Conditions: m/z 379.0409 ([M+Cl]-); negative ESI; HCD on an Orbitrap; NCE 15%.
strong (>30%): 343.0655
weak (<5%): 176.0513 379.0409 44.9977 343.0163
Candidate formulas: C18H16O5S (-1.0 ppm), C13H16F4O4S (+2.8 ppm), C18H14ClFN2O2 (-3.7 ppm); 58 CHNOPSFCl formulas within 5 ppm. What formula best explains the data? C18H14ClFN2O2. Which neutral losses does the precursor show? ClH (hydrogen chloride) to 343.0655. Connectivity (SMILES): Cc1c(Cl)cccc1NC(=O)Cc1cc(-c2ccc(F)cc2)on1.
